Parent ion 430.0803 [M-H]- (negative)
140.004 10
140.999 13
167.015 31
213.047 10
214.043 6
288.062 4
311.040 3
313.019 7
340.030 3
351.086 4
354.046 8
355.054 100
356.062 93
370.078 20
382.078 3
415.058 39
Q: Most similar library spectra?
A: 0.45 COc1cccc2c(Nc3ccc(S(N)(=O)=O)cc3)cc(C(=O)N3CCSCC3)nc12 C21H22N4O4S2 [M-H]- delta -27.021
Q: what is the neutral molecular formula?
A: C21H19ClFN3O2S
Q: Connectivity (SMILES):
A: COc1ccc(Nc2c(C(=O)N3CCSCC3)cnc3ccc(F)cc23)cc1Cl
Q: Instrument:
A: Orbitrap ID-X
Q: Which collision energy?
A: NCE 45
